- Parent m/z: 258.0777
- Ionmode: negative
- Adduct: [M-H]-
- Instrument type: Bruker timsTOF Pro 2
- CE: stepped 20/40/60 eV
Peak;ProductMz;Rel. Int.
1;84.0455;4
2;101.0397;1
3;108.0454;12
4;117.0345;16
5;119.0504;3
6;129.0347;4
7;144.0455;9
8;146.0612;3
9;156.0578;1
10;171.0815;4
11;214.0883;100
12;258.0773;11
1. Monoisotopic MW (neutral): 259.0845
2. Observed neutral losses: CO2 (carbon dioxide) to 214.0883
3. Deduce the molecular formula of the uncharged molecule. C14H13NO4
4. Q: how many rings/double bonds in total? 9
5. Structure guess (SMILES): c1cccc2cc(CNC(=O)C3(C(=O)O)CC3)oc12
